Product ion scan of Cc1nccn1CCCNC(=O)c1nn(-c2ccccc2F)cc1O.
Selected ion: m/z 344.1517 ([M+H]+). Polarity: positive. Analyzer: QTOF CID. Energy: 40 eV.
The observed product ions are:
intense [30-100%]: 205.042 [C10H6FN2O2+]. moderate [5-30%]: 262.099 [C13H13FN3O2+] 204.057 [C10H7FN3O+]. faint [0-5%]: 122.041.
Collision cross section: 177.6
